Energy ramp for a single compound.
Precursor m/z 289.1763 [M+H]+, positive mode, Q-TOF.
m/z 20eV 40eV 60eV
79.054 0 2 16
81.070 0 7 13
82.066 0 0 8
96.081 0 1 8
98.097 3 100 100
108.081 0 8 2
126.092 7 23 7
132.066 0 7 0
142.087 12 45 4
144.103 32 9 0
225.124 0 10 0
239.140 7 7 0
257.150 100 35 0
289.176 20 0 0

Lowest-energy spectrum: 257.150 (C12H21N2O4+) on top. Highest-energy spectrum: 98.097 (C6H12N+) on top.
FRAGMENTS: 257.150 C12H21N2O4+; 225.124 C11H17N2O3+; 144.103 C7H14NO2+; 142.087 C7H12NO2+; 126.092 C7H12NO+; 98.097 C6H12N+; 81.070 C6H9+; 79.054 C6H7+
FORMULA: C13H24N2O5
SMILES: COCC(COC)NC(=O)N1CCC(C)C(C(=O)O)C1
